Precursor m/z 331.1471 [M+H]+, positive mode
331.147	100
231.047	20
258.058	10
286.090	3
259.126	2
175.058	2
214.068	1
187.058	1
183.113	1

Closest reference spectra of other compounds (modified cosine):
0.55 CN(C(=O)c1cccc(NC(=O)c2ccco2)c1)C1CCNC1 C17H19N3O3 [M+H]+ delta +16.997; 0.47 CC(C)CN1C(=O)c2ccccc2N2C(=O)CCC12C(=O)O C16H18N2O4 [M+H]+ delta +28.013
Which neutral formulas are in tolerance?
C18H22N2O2S (-1.1 ppm), C16H16F2N6 (-1.9 ppm), C13H22F4N2OS (+2.8 ppm), C26H18 (-3.1 ppm), C20H23ClO2 (+3.5 ppm); 28 CHNOPSFCl formulas within 5 ppm
Formula:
C18H22N2O2S
Precursor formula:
C18H23N2O2S+
What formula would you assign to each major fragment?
286.090 C16H16NO2S+, 258.058 C14H12NO2S+, 231.047 C13H11O2S+
Give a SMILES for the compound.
CCOC(=O)C(C#N)(CCN(C)C)c1csc2ccc(C)cc12
MS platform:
Orbitrap ID-X
Energy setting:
NCE 20
